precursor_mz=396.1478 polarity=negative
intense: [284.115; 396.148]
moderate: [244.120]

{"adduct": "[M-H]-", "neutral_mass": "397.1550", "candidate_formulas": "C20H20FN5O3 (+0.1 ppm), C21H24N3O3P (-1.1 ppm), C10H26F2N5O7P (+3.2 ppm); 52 CHNOPSFCl formulas within 5 ppm", "formula": "C20H20FN5O3", "smiles": "Cc1[nH]c(-n2nc(C3CC3)cc2NC(=O)COc2ccccc2F)nc(=O)c1C", "instrument": "Orbitrap ID-X", "collision_energy": "NCE 20%"}
